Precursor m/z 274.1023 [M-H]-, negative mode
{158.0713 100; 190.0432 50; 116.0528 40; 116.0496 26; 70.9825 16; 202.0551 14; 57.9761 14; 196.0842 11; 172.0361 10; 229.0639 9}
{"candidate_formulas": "C14H17N3OS (+1.2 ppm), C13H19ClFNO2 (+2.7 ppm), C12H19FNO3P (+3.3 ppm), C10H17N3O6 (-7.8 ppm), C16H15F2NO (-9.4 ppm); 25 CHNOPSFCl formulas within 10 ppm", "formula": "C14H17N3OS", "fragments": "229.0639 C12H11N3S-, 190.0432 C9H8N3S-, 158.0713 C9H8N3-", "smiles": "c1cc(-c2nnc(SCC3CCCO3)[nH]2)ccc1C", "instrument": "Bruker timsTOF Pro 2", "collision_energy": "60 eV", "ccs": "169.8"}
